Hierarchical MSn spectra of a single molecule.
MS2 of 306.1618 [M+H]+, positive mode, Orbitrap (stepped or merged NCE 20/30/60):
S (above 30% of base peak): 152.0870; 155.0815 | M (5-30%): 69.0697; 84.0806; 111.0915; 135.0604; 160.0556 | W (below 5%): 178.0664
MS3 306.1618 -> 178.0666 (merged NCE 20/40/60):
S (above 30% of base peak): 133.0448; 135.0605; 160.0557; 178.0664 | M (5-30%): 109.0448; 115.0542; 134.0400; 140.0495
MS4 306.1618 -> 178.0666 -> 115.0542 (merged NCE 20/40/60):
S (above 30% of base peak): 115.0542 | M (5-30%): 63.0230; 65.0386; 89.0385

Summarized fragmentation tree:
C16H21FN3O2+ -(C6H12N2O)-> C10H9FNO+ -(CH2FNO)-> C9H7+
Q: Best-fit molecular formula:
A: C16H20FN3O2
Q: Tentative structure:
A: C1CCNC(=O)C(NC(=O)N2CCc3c(F)cccc3C2)C1
